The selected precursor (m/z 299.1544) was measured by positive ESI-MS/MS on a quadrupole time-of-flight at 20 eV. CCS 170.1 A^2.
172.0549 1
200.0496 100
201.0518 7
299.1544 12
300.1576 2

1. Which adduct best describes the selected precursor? [M+H]+
2. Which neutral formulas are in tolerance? C13H22N4O2S (+2.6 ppm), C12H27ClN2O2S (-3.5 ppm), C15H20F2N2O2 (-7.2 ppm); 26 CHNOPSFCl formulas within 10 ppm
3. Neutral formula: C13H22N4O2S
4. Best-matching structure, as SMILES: COCCn1cnnc1SCC(=O)N1CCCC(C)C1
5. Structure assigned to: 2-{[4-(2-methoxyethyl)-4H-1,2,4-triazol-3-yl]sulfanyl}-1-(3-methylpiperidin-1-yl)ethan-1-one
